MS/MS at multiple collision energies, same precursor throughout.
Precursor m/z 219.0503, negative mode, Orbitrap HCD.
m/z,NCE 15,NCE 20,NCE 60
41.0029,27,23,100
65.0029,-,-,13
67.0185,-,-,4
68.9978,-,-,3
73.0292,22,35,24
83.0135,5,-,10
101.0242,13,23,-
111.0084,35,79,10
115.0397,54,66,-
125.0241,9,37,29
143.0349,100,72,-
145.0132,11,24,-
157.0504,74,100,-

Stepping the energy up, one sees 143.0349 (C6H7O4-) lose its lead to 41.0029 (C2HO-).
ADDUCT: [M-H]-
FRAGMENTS: 157.0504 C7H9O4-, 145.0132 C5H5O5-, 143.0349 C6H7O4-, 125.0241 C6H5O3-, 115.0397 C5H7O3-, 111.0084 C5H3O3-, 101.0242 C4H5O3-, 73.0292 C3H5O2-
FORMULA: C8H12O7
SMILES: COC(=O)CC(O)(CC(=O)O)C(=O)OC
NAME: dimethyl
